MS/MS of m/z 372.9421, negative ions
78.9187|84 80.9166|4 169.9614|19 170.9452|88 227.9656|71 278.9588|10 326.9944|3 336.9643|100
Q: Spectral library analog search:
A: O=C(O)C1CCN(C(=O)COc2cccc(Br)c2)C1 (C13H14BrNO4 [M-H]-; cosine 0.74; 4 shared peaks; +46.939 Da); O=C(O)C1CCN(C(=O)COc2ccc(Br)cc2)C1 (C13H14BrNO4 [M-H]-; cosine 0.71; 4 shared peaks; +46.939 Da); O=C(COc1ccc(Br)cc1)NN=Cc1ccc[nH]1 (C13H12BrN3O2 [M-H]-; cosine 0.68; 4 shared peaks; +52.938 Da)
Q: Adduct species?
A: [M+Cl]-
Q: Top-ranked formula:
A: C13H11BrN2O2S
Q: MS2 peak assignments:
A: 336.9643 C13H10BrN2O2S-; 170.9452 C6H4BrO-; 78.9187 Br-
Q: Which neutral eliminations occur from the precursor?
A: ClH (hydrogen chloride) to 336.9643
Q: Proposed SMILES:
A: O=C(COc1cccc(Br)c1)NN=Cc1cccs1
Q: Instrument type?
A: Orbitrap ID-X
Q: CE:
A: NCE 15/20/60 merged
